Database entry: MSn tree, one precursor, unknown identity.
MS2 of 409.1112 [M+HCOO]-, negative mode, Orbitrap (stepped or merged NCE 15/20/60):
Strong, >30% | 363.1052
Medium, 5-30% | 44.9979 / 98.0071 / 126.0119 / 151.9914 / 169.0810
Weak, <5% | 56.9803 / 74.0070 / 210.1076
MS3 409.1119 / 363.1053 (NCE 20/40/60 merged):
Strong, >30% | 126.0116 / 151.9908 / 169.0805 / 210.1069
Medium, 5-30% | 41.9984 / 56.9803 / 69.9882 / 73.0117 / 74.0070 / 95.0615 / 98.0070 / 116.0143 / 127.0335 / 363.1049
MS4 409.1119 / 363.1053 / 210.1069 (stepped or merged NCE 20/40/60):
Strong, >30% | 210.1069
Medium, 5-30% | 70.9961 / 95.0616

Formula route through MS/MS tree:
C18H22ClN4O3S-, minus CH2O2 gives C17H20ClN4OS-, minus C7H4ClNO gives C10H16N3S-
Predicted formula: C17H21ClN4OS
Structure, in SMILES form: Cc1nc(CN2CCCN(C(=O)Nc3cccc(Cl)c3)CC2)cs1
